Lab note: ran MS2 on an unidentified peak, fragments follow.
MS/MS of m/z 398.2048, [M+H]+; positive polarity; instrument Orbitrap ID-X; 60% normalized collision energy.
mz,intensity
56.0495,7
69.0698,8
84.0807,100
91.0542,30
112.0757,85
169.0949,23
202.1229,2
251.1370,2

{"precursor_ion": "C20H27F3N3O2+", "diagnostic_ions": "91.0542 = benzyl/tropylium, 84.0807 = tetrahydropyridinium (piperidine type)", "formula": "C20H26F3N3O2", "rdbe": "8", "groups": "amide, tertiary amine, benzene ring, piperidine, piperazine, trifluoromethyl", "smiles": "O=C(Cc1ccccc1)N1CCCC(C(=O)N2CCN(CC(F)(F)F)CC2)C1"}
